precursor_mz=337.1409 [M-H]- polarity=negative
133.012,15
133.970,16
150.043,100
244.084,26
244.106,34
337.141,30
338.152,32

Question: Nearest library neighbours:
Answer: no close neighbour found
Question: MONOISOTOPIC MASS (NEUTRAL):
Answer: 338.1491
Question: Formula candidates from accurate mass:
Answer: C16H22N2O6 (+1.2 ppm), C17H18N6O2 (-2.8 ppm), C11H23ClN6O4 (+3.7 ppm), C9H22F4N6OS (-8.9 ppm); 51 CHNOPSFCl formulas within 10 ppm
Question: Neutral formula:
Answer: C17H18N6O2
Question: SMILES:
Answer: O=C(Nc1ccccc1)C1CCN(c2nc(=O)c3cn[nH]c3[nH]2)CC1
Question: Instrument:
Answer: Bruker timsTOF Pro 2
Question: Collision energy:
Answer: stepped 20/40/60 eV
Question: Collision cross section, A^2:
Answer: 208.8
